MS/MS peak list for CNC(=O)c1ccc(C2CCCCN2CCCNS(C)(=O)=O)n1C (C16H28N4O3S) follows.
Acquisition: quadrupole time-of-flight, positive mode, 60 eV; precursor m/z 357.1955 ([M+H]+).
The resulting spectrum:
mz_values: [79.055, 81.070, 82.065, 91.055, 93.058, 94.065, 105.070, 106.064, 107.070, 107.074, 108.011, 118.065, 120.081, 131.071, 134.060, 134.098, 146.094, 146.098, 148.112, 174.092]
intensity_values: [28, 11, 29, 12, 12, 100, 20, 12, 11, 66, 9, 9, 51, 9, 8, 11, 8, 10, 79, 23]
CCS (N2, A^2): 177.3
